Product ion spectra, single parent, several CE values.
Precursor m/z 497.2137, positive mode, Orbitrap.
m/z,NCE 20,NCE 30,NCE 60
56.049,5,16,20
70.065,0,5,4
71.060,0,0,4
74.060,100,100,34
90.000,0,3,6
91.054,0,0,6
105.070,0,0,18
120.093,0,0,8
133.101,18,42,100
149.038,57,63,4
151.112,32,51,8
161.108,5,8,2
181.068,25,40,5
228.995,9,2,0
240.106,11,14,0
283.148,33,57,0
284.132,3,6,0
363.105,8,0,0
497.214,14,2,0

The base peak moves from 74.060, C3H8NO+, at the lowest energy to 133.101, C10H13+, at the highest.
Which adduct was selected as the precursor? [M+H]+. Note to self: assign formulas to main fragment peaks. 240.106 C12H18NO2S+; 181.068 C10H13OS+; 149.038 C4H9N2O2S+; 133.101 C10H13+; 74.060 C3H8NO+; 56.049 C3H6N+. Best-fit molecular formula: C24H36N2O5S2. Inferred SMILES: Cc1cc(C)c(C)c(S(=O)(=O)NCCN(CCO)S(=O)(=O)c2c(C)c(C)cc(C)c2C)c1C.
